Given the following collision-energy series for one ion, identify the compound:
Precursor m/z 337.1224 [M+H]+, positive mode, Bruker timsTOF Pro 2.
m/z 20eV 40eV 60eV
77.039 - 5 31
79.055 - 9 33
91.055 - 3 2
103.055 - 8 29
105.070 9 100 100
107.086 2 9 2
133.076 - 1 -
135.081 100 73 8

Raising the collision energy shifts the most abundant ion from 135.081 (C9H11O+) to 105.070 (C8H9+).
Question: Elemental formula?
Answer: C16H20N2O4S
Question: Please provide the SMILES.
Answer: COc1ccc(C)cc1CS(=O)C(C)C(=O)Nc1cc(C)no1
